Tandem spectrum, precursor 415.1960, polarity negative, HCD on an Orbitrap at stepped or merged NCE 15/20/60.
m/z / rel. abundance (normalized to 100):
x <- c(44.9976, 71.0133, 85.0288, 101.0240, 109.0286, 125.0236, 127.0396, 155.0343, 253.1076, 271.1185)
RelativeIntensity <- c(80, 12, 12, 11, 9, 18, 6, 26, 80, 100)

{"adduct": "[M+HCOO]-", "precursor_ion": "C20H31O9-", "formula": "C19H30O7", "smiles": "OC1OC(C2COC3(CCCCC3)O2)C2OC3(CCCCC3)OC2C1O"}
